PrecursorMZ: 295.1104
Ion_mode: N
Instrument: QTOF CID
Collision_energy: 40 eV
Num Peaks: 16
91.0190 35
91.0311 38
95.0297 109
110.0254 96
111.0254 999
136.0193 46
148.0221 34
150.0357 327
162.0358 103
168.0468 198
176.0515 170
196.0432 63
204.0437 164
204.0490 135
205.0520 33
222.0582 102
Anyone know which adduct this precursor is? [M-H]-. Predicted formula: C14H17FN2O4. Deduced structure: CCOc1c(F)cccc1C(=O)N1CCC(O)(C(N)=O)C1. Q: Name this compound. 1-(2-ethoxy-3-fluorobenzoyl)-3-hydroxypyrrolidine-3-carboxamide.
